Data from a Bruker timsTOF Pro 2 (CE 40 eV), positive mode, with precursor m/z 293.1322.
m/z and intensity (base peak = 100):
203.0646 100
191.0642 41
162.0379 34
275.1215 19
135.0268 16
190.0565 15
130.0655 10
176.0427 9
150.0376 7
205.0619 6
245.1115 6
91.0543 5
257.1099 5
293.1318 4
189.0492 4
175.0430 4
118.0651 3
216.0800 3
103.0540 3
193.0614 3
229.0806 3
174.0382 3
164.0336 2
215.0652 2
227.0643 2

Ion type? [M+H]+. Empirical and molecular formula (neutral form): C15H20N2O2S. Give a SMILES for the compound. CN(CC(C)(CO)CO)c1ncc(-c2ccccc2)s1.
